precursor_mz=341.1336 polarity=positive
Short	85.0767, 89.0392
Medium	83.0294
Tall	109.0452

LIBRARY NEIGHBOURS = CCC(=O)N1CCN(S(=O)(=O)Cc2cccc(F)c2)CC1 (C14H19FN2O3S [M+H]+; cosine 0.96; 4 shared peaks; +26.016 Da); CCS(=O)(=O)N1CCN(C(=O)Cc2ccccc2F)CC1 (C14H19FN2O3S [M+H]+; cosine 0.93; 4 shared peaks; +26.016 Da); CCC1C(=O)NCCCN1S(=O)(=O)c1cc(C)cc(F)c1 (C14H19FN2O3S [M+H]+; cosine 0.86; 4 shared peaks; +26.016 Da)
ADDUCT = [M+H]+
CANDIDATE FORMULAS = C16H21FN2O3S (+1.9 ppm), C11H17ClN10O (-3.6 ppm), C13H20ClF3N4O (-4.3 ppm); 70 CHNOPSFCl formulas within 10 ppm
FORMULA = C16H21FN2O3S
SMILES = Fc1cccc(CS(=O)(=O)N2CCN(C(=O)C3CCC3)CC2)c1
INSTRUMENT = Bruker timsTOF Pro 2
COLLISION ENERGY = 60 eV
CCS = 176.2
